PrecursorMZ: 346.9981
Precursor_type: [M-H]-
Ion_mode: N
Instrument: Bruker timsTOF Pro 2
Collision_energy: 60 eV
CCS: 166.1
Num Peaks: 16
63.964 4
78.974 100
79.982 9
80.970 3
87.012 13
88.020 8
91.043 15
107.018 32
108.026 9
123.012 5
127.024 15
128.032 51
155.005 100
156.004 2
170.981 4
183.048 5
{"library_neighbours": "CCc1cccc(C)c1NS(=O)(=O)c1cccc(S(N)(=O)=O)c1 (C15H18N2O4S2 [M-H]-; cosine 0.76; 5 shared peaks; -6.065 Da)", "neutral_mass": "348.0050", "formula": "C12H10F2N2O4S2", "fragments": "128.032 C6H4F2N-, 108.026 C6H3FN-, 87.012 C6HN-, 79.982 H2NO2S-, 78.974 HNO2S-", "groups": "aniline nitrogen; sulfonamide; benzene ring; aryl fluoride", "smiles": "NS(=O)(=O)c1cccc(S(=O)(=O)Nc2ccc(F)cc2F)c1"}
